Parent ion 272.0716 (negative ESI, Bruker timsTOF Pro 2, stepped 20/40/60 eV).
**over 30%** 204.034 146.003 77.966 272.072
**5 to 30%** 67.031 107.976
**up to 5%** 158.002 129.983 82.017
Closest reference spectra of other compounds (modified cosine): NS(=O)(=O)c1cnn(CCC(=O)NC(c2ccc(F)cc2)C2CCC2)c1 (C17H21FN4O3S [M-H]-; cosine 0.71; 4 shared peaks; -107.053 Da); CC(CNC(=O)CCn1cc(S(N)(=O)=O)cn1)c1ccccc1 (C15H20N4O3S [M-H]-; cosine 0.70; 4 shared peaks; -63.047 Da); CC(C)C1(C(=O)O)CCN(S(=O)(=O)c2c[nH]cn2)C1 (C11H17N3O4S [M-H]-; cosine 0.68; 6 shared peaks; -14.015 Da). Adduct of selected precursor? [M-H]-. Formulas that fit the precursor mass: C18H11NO2 (-0.4 ppm), C10H15N3O4S (+2.0 ppm), C12H13F2NO4 (-8.7 ppm); 36 CHNOPSFCl formulas within 10 ppm. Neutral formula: C10H15N3O4S. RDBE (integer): 5. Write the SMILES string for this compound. O=C(O)C1(CNS(=O)(=O)c2c[nH]cn2)CCCC1. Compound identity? 1-[(1H-imidazole-4-sulfonamido)methyl]cyclopentane-1-carboxylic acid.
